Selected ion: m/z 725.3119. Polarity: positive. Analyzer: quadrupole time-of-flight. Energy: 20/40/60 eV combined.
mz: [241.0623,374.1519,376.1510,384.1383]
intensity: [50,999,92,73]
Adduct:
[2M+Na]+
Neutral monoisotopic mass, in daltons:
351.1617
Chemical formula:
C17H25N3O3S
Anyone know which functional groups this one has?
sulfonamide, urea, benzene ring, piperidine
Proposed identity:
N-[1-(ethanesulfonyl)piperidin-4-yl]-1,2,3,4-tetrahydroisoquinoline-2-carboxamide
Give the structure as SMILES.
C1Cc2ccccc2CN1C(=O)NC1CCN(S(=O)(=O)CC)CC1
